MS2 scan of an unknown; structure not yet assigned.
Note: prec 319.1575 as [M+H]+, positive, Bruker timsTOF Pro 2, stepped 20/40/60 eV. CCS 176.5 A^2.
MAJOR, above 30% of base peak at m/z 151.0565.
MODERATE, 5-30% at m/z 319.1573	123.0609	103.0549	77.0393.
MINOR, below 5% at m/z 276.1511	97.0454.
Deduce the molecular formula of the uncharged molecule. C16H19FN4O2. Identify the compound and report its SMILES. Cc1cc(C(=O)N2CCC(c3nnc(N)o3)CC2)cc(C)c1F. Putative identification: 5-[1-(4-fluoro-3,5-dimethylbenzoyl)piperidin-4-yl]-1,3,4-oxadiazol-2-amine.
